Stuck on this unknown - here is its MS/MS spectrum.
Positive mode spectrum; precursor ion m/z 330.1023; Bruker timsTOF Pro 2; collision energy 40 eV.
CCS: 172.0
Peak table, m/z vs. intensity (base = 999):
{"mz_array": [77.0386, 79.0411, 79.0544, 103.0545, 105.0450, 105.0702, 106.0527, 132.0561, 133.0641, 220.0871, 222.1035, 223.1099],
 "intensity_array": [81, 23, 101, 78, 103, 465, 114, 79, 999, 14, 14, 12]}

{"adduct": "[M+H]+", "neutral_mass": "329.0946", "diagnostic_ions": "77.0386 = phenyl", "formula": "C15H15N5O2S", "smiles": "Cc1ccc(C)c(S(=O)(=O)Nc2ccccc2-n2cnnn2)c1"}
